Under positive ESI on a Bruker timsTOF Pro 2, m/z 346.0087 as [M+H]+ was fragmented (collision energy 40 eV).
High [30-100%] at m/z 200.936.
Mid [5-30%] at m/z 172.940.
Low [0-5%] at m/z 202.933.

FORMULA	C13H13BrFNO4
FRAGMENTS	200.936 C7H3BrFO+, 172.940 C6H3BrF+
GROUPS	ester; amide; alcohol; methoxy; benzene ring; pyrrolidine; aryl fluoride
NAME	methyl (2S,4R)-1-(5-bromo-2-fluorobenzoyl)-4-hydroxypyrrolidine-2-carboxylate
SMILES	COC(=O)C1CC(O)CN1C(=O)c1cc(Br)ccc1F
